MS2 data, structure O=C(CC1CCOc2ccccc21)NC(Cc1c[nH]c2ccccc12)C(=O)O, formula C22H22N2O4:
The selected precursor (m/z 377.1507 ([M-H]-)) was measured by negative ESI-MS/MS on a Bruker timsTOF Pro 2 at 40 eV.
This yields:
74.024, 13% C2H4NO2-
116.051, 48% C8H6N-
142.066, 13% C10H8N-
145.066, 8% C10H9O-
147.082, 69% C10H11O-
159.092, 27% C10H11N2-
173.060, 17% C11H9O2-
203.082, 100% C11H11N2O2-
